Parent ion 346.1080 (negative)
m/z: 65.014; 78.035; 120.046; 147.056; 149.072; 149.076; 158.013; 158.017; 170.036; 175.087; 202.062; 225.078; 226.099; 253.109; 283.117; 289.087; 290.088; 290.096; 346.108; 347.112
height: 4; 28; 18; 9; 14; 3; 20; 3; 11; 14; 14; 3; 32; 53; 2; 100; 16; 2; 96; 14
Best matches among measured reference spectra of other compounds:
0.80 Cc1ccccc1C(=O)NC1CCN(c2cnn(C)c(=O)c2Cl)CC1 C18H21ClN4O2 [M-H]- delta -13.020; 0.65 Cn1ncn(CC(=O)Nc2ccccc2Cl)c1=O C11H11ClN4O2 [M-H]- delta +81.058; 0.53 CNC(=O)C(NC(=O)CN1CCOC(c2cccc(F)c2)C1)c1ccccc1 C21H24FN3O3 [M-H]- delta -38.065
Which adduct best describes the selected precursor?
[M-H]-
Neutral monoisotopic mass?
347.1149
Formulas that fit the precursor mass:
C16H18ClN5O2 (+1.1 ppm), C11H21ClF3N5S (-1.6 ppm), C14H22FN3O2S2 (+4.4 ppm), C12H24F2NO4PS (+6.1 ppm); 74 CHNOPSFCl formulas within 10 ppm
What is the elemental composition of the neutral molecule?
C16H18ClN5O2
The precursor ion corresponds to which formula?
C16H17ClN5O2-
Key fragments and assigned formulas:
158.013 C5H5ClN3O-, 120.046 C7H6NO-, 78.035 C5H4N-
Notes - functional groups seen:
amide, pyridine, piperidine, aryl chloride
Which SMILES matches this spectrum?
n1cccc(C(=O)NC2CCN(c3cnn(C)c(=O)c3Cl)CC2)c1
MS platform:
Bruker timsTOF Pro 2
Collision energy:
20/40/60 eV combined
CCS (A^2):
185.8
